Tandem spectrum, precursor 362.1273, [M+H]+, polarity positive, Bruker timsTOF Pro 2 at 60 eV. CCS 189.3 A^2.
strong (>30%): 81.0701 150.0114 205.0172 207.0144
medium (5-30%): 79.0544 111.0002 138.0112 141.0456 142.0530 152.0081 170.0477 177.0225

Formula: C18H20ClN3O3. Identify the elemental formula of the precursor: C18H21ClN3O3+. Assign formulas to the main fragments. 205.0172 C10H6ClN2O+; 142.0530 C9H6N2+; 81.0701 C6H9+. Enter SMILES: COC(=O)C1CCC(NC(=O)c2cn(-c3cccc(Cl)c3)cn2)CC1.
